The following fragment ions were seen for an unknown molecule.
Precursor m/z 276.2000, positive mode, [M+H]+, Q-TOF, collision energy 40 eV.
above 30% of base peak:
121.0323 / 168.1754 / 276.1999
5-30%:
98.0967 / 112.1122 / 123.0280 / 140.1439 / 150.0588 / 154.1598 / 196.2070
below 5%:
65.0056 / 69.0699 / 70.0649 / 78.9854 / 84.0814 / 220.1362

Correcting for [M+H]+, the parent compound comes out at 276.2000 - 1.0073 = 275.1927 Da.
Within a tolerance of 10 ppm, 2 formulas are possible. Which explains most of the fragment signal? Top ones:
C12H23F2N5 +2.1 ppm, 86%
C14H29NO2S +3.0 ppm, 96%
A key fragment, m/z 196.2070, matches C13H26N+ derived from C14H29NO2S and has no counterpart in C12H23F2N5.
Fragment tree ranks C14H29NO2S first (+3.0 ppm, RDBE 1).
Identify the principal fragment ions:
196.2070 C13H26N+, loss of CH4O2S
168.1754 C11H22N+, loss of C3H8O2S
154.1598 C10H20N+, loss of C4H10O2S
150.0588 C5H12NO2S+, loss of C9H18
140.1439 C9H18N+, loss of C5H12O2S
121.0323 C4H9O2S+, loss of C10H21N
112.1122 C7H14N+, loss of C7H16O2S
98.0967 C6H12N+, loss of C8H18O2S
65.0056 CH5OS+, loss of C13H25NO
Fragmentation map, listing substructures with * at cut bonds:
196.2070 *CCCN1CCCC(C(C)(C)C)CC1
168.1754 *CN1CCCC(C(C)(C)C)CC1
154.1598 *N1CCCC(C(C)(C)C)CC1
121.0323 *CCCS(C)(=O)=O
It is 4-tert-butyl-1-(3-methanesulfonylpropyl)azepane, C14H29NO2S; SMILES string CC(C)(C)C1CCCN(CCCS(C)(=O)=O)CC1.
